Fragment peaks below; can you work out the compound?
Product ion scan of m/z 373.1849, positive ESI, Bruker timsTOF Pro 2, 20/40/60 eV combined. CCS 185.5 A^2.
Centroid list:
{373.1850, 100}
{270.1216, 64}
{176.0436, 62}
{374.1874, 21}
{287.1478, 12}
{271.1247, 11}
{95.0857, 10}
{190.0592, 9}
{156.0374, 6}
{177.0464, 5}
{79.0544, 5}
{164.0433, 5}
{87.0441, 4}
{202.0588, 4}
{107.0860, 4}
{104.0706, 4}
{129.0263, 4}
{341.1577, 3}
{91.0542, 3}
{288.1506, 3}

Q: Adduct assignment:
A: [M+H]+
Q: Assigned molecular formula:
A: C17H23F3N4O2
Q: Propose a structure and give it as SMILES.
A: COCCC(=O)NC1CCC2CN(c3nccc(C(F)(F)F)n3)CC2C1
Q: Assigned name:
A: 3-methoxy-N-{2-[4-(trifluoromethyl)pyrimidin-2-yl]-octahydro-1H-isoindol-5-yl}propanamide
